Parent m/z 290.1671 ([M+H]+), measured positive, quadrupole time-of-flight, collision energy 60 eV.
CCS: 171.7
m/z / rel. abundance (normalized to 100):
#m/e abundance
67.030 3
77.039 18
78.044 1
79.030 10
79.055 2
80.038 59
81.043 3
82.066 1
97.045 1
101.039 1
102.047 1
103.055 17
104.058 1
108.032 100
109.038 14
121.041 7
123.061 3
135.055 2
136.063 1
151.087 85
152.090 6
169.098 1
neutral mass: 289.1590
precursor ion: C16H21FN3O+
formula: C16H20FN3O
smiles: CC(C)Cc1cc(C(=O)NCCc2ccc(F)cc2)[nH]n1
